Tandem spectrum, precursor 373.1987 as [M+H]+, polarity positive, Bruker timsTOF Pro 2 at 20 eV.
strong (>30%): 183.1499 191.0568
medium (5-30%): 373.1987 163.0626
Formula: C18H24N6O3
Fragments: 191.0568 C8H7N4O2+; 183.1499 C10H19N2O+; 163.0626 C7H7N4O+
Smiles: Cn1ncc2c(=O)n(CC(=O)N3CCCC(C(=O)NCC4CC4)C3)cnc21
